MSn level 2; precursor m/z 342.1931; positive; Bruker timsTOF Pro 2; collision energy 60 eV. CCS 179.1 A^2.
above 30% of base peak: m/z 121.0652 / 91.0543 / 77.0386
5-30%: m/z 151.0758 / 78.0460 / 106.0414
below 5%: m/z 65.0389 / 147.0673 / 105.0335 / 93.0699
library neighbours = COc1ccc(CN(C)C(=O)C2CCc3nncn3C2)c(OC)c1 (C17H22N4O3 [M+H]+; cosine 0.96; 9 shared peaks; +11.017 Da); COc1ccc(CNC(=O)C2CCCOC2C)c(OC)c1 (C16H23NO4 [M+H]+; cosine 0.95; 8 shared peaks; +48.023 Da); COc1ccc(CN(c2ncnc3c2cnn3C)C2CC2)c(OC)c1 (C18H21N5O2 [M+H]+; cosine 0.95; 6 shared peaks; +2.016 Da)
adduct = [M+H]+
formula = C18H23N5O2
fragments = 151.0758 C9H11O2+, 147.0673 C7H7N4+, 121.0652 C8H9O+, 91.0543 C7H7+, 78.0460 C6H6+, 77.0386 C6H5+
diagnostic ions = 121.0652 = methoxybenzyl, 91.0543 = benzyl/tropylium, 77.0386 = phenyl
smiles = CCN(Cc1ccc(OC)cc1OC)c1nc(C)nc2c1cnn2C
